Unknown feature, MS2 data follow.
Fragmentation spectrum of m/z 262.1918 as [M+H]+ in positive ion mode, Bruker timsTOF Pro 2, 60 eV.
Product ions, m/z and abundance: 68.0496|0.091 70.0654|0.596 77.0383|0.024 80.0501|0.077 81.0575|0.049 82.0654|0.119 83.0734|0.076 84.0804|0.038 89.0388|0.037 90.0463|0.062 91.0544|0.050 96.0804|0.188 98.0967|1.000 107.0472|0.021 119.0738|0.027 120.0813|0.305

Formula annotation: C15H23N3O
Structure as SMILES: CNC(=O)c1ccc(CNCC2CCCN2C)cc1
